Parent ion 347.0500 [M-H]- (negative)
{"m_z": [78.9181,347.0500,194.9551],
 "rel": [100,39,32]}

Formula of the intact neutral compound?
C15H17BrN4O
State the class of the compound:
Benzene and substituted derivatives / Benzoic acids and derivatives
Structure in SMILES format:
O=C(NC1CN2CCC1CC2)c1cc(Br)cc2[nH]cnc12
Which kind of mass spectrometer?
Orbitrap ID-X
Which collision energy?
NCE 60%
